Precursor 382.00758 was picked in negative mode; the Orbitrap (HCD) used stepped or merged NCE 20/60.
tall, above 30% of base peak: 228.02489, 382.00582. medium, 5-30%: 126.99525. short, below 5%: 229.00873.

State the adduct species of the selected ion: [M-H]-. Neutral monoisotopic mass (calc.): 383.0148. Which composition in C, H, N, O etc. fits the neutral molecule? C15H8ClF6NO2. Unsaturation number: 9. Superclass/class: Benzene and substituted derivatives / Anilides. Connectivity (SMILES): O=C(Nc1cc(C(F)(F)F)cc(C(F)(F)F)c1)c1cc(Cl)ccc1O.
